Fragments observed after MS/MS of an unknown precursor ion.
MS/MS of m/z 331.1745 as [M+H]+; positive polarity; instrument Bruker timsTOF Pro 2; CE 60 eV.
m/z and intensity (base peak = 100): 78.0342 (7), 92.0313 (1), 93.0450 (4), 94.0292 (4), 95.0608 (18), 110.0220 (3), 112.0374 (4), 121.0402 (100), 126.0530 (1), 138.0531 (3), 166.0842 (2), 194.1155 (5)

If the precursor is [M+H]+, then M = 331.1745 - 1.0073 = 330.1672 Da.
42 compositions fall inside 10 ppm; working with C15H21F3N4O (+1.4 ppm; RDBE 6).
Fragment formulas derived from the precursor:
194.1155 C9H15F3N+, loss of C6H7N3O
121.0402 C6H5N2O+, loss of C9H17F3N2
95.0608 C5H7N2+, loss of C10H15F3N2O
93.0450 C5H5N2+, loss of C10H17F3N2O
78.0342 C5H4N+, loss of C10H18F3N3O
Structural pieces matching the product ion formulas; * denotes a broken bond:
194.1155 *CCC1CCN(CC(F)(F)F)CC1
121.0402 *C(=O)Nc1cccnc1
95.0608 *Nc1cccnc1
93.0450 *Nc1cccnc1
Result: 1-(pyridin-3-yl)-3-{2-[1-(2,2,2-trifluoroethyl)piperidin-4-yl]ethyl}urea | C15H21F3N4O | O=C(NCCC1CCN(CC(F)(F)F)CC1)Nc1cccnc1
